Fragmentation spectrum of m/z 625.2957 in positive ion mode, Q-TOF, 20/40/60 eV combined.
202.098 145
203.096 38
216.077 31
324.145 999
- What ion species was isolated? [2M+Na]+
- Predicted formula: C15H19N5O2
- SMILES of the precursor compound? CCc1[nH]ncc1C(=O)N(C)CC(=O)Nc1cc(C)ccn1
